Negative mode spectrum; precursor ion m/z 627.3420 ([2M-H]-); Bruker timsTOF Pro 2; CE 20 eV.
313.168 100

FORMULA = C17H22N4O2
PRECURSOR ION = C34H43N8O4-
